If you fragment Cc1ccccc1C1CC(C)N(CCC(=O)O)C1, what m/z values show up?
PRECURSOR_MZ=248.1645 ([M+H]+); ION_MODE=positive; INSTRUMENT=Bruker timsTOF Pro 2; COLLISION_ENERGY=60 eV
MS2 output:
105.070, 100 [C8H9+]
129.070, 66 [C10H9+]
91.055, 65 [C7H7+]
130.067, 65
115.054, 58 [C9H7+]
117.069, 41 [C9H9+]
77.039, 34 [C6H5+]
